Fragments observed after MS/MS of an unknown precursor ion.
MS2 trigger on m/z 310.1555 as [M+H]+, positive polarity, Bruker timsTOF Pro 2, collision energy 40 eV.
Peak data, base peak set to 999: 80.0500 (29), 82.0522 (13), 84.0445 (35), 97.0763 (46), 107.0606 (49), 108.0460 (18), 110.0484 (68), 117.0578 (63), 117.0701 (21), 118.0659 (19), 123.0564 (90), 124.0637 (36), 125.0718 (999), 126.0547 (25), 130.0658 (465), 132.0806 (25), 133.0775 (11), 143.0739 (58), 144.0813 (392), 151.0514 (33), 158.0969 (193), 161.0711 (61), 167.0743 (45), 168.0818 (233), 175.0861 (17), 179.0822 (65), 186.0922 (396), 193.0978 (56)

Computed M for [M+H]+: 310.1555 - 1.0073 = 309.1482
Considering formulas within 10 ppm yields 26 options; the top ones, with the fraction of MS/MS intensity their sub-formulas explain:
C18H19N3O2 +1.6 ppm, 100%
C8H17F2N9O2 +2.9 ppm, 99%
C8H20FN9OS -4.3 ppm, 98%
C11H16FN9O +6.6 ppm, 99%
Coverage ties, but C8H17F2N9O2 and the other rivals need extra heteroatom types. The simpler C18H19N3O2 is right (+1.6 ppm; RDBE 11).
Fragments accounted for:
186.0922 C12H12NO+, loss of C6H8N2O
179.0822 C9H11N2O2+, loss of C9H9N
168.0818 C12H10N+, loss of C6H10N2O2
158.0969 C11H12N+, loss of C7H8N2O2
144.0813 C10H10N+, loss of C8H10N2O2
130.0658 C9H8N+, loss of C9H12N2O2; indolylmethyl (quinolinium)
125.0718 C6H9N2O+, loss of C12H11NO
123.0564 C6H7N2O+, loss of C12H13NO
110.0484 C5H6N2O+, loss of C13H14NO
Result: 4-(1H-indol-3-yl)-N-(1-methyl-6-oxo-1,6-dihydropyridin-3-yl)butanamide | C18H19N3O2 | Cn1cc(NC(=O)CCCc2c[nH]c3ccccc23)ccc1=O
